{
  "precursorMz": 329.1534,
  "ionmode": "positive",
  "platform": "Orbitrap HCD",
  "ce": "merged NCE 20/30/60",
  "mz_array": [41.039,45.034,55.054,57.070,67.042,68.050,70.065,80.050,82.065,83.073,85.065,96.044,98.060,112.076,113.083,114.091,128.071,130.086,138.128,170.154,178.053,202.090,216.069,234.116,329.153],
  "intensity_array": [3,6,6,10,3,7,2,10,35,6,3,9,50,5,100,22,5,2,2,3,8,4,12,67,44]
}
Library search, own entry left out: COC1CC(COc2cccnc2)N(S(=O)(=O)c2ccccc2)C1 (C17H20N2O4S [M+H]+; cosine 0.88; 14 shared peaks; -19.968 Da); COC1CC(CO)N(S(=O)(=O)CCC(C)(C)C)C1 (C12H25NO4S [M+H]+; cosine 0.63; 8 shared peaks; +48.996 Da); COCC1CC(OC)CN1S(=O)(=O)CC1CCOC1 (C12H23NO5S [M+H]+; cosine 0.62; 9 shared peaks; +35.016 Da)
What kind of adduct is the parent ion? [M+H]+
Neutral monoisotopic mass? 328.1457
State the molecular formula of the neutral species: C15H24N2O4S
Deduce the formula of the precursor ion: C15H25N2O4S+
Which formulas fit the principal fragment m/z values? 234.116 C10H20NO3S+; 113.083 C6H11NO+; 98.060 C5H8NO+
What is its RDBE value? 5
Proposed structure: COC1CC(COc2cccnc2)N(S(=O)(=O)CC(C)C)C1
